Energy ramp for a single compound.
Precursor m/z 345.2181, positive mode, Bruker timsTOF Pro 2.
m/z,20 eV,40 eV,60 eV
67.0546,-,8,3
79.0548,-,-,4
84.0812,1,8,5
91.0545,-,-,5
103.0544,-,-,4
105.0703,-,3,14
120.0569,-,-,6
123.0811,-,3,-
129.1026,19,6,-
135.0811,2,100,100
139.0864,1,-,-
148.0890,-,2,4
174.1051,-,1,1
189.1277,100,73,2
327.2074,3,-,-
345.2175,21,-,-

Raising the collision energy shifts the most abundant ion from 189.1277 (C13H17O+) to 135.0811 (C9H11O+).
{"adduct": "[M+H]+", "fragments": "189.1277 C13H17O+, 135.0811 C9H11O+, 129.1026 C6H13N2O+, 105.0703 C8H9+", "formula": "C20H28N2O3", "name": "1-(3-methoxy-4-methylphenyl)-N-(2-oxoazepan-3-yl)cyclopentane-1-carboxamide", "smiles": "O=C1NCCCCC1NC(=O)C1(c2ccc(C)c(OC)c2)CCCC1"}
